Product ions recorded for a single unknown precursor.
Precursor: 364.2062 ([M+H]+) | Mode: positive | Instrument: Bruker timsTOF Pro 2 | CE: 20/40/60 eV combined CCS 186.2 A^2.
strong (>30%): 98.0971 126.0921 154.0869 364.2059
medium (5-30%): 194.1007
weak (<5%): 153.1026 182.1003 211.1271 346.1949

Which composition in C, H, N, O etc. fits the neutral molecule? C19H29N3O2S. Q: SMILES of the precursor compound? C1CCCC(c2csc(CCNC(=O)CN3CCCCCC3=O)n2)C1.
